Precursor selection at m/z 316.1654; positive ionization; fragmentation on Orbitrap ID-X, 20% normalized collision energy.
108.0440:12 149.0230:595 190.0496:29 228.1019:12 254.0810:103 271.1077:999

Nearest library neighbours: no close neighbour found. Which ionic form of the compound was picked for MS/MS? [M+H]+. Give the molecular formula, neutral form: C17H21N3O3. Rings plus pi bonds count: 9. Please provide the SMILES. CN(C)C(CNC(=O)c1ccc2c(c1)OCO2)c1cccn1C.
